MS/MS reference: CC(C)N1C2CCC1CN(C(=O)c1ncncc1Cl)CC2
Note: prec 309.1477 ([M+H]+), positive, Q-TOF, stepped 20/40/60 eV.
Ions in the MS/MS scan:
309.148; 999 / 112.991; 161 / 110.097; 127 / 267.101; 96 / 85.979; 70 / 140.985; 66 / 82.065; 59 / 250.074; 48 / 170.012; 48 / 77.039; 39 / 81.070; 39 / 79.054; 38 / 108.081; 37 / 153.102; 36
